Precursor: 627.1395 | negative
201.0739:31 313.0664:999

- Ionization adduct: [2M-H]-
- Neutral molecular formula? C16H14N2O3S
- Instrument: Bruker timsTOF Pro 2
- Which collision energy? 20 eV
- Collision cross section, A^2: 227.9
